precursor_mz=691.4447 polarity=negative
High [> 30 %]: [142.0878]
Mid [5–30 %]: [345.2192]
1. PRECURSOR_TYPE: [2M-H]-
2. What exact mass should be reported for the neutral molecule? 346.2256
3. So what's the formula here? C20H30N2O3
4. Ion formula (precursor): C40H59N4O6-
5. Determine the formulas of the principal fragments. 345.2192 C20H29N2O3-; 142.0878 C7H12NO2-
6. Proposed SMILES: c1cccc(CC(CNC(=O)N2CCC(C(=O)O)C(C)C2)C(C)C)c1
7. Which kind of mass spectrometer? Bruker timsTOF Pro 2
8. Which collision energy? 40 eV
9. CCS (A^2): 268.5
